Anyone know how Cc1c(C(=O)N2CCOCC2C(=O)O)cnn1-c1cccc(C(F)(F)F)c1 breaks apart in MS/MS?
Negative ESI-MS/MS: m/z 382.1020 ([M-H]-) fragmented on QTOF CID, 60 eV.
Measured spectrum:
mz,intensity,formula
160.0379,999,
165.0459,852,C11H5N2-
225.0668,170,C13H9N2O2-
225.0613,163,
185.0530,102,
251.0452,84,C14H7N2O3-
120.0236,82,
145.0240,75,
131.0502,60,
147.0551,40,
177.0387,21,
